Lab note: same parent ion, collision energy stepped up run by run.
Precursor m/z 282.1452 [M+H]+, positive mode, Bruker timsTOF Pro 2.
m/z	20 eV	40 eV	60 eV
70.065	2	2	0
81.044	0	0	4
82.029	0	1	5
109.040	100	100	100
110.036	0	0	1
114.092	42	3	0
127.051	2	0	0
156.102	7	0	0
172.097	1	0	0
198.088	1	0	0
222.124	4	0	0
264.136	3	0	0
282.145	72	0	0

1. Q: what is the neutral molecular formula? C13H19N3O4
2. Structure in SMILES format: Cn1cc(C(=O)N(CCC(=O)O)CC2CCCO2)cn1
